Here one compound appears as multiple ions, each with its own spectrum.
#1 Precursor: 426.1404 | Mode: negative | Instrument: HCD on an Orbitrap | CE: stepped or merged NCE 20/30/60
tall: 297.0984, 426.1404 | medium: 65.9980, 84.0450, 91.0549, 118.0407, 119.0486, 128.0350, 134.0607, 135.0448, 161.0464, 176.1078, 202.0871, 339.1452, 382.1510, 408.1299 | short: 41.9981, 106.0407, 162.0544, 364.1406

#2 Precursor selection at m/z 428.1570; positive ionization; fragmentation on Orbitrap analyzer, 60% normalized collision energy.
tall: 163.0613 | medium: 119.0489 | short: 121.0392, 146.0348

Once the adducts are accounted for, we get 427.1477 from 426.1404 as [M-H]-; 427.1497 from 428.1570 as [M+H]+.
- Which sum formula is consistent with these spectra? C20H21N5O6
- What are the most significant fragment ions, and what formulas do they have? from the [M-H]- precursor, 382.1510 C19H20N5O4-, 339.1452 C18H19N4O3-, 161.0464 C7H5N4O-, 119.0486 C6H5N3-, 84.0450 C4H6NO-
- Title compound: Pemetrexed (disodium hemipenta
- Best-matching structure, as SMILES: NC1=NC(=O)C2C(CCc3ccc(C(=O)NC(CCC(=O)O)C(=O)O)cc3)=CN=C2N1
